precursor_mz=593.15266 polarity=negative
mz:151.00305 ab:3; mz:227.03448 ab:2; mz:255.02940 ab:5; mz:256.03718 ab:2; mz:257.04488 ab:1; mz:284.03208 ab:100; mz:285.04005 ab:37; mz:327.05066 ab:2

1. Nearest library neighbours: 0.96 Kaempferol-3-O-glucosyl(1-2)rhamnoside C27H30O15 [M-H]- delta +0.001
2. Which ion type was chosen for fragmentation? [M-H]-
3. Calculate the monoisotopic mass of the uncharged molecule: 594.1585
4. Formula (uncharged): C27H30O15
5. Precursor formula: C27H29O15-
6. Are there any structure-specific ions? 151.00305 = flavonoid A-ring RDA ion (1,3A-)
7. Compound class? Phenylpropanoids and polyketides > Flavonoids > Flavonoid glycosides
8. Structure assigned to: Kaempferol 3-robinobioside
9. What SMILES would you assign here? CC1OC(OCC2OC(Oc3c(-c4ccc(O)cc4)oc4cc(O)cc(O)c4c3=O)C(O)C(O)C2O)C(O)C(O)C1O
10. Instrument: Orbitrap ID-X
11. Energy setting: NCE 45
